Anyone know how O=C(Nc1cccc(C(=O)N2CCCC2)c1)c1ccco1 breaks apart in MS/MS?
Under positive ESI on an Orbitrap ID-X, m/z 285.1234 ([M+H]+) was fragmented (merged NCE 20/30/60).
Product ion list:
55.0540 (15), 65.0383 (7), 95.0125 (24), 98.0599 (7), 103.0538 (2), 115.0539 (4), 130.0648 (18), 131.0488 (4), 158.0597 (11), 186.0548 (8), 214.0500 (100), 285.1235 (65)
